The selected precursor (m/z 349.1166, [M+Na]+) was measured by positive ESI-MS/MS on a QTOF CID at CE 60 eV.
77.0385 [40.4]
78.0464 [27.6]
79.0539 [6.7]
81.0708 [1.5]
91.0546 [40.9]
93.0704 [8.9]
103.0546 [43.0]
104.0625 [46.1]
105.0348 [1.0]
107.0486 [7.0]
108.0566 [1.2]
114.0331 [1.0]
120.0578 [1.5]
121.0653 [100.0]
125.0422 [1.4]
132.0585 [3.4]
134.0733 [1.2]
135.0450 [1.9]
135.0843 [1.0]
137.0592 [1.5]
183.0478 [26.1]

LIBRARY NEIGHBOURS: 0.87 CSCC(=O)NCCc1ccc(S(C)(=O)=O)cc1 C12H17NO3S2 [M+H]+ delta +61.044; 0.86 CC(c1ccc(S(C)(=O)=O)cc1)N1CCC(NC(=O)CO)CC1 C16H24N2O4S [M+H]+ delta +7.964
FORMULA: C18H18N2O4
SMILES: COc1ccc(OC)c(CNC(=O)Cc2noc3ccccc23)c1
